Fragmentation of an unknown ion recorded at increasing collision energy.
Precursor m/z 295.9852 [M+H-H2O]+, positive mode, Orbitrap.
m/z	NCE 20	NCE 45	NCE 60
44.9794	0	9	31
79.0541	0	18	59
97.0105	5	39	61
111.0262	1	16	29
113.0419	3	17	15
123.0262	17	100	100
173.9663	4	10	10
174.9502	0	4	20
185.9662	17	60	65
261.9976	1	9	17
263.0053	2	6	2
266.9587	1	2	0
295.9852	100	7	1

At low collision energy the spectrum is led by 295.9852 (C11H11BrN3S+); at high energy, 123.0262 (C7H7S+) takes over.
Q: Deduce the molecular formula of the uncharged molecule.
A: C11H12BrN3OS
Q: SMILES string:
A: c1csc(C(O)CNc2ncc(Br)cn2)c1C
